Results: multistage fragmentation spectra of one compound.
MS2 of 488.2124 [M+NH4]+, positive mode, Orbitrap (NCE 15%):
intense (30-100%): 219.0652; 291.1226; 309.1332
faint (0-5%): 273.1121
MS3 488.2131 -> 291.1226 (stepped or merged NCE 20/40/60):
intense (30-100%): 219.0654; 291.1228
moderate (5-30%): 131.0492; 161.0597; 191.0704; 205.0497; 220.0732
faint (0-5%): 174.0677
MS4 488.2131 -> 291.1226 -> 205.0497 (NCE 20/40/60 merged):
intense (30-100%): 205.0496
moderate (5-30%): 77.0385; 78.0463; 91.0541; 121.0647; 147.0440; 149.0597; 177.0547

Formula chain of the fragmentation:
C22H34NO11+ -(C6H15NO6)-> C16H19O5+ -(C5H10O)-> C11H9O4+
Formula	C22H30O11
Np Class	Shikimates and Phenylpropanoids; Coumarins
Smiles	COc1cc2oc(=O)ccc2c(OC)c1CC(O)C(C)(C)OC1OC(CO)C(O)C(O)C1O
